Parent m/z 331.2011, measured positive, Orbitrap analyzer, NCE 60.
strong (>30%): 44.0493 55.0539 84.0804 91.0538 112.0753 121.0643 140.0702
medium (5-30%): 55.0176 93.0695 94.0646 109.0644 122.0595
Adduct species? [M+H]+
Computed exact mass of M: 330.1943
Which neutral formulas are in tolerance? C15H30F3O2P (+0.8 ppm), C19H26N2O3 (-1.6 ppm), C12H23FN8O2 (+3.1 ppm), C14H29F3N2OS (-4.4 ppm); 14 CHNOPSFCl formulas within 5 ppm
State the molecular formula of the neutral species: C19H26N2O3
Indicative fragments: 91.0538 = benzyl/tropylium; 84.0804 = tetrahydropyridinium (piperidine type)
Canonical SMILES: COc1ccccc1CC1CCCN1C(=O)C1CCN(C)C(=O)C1
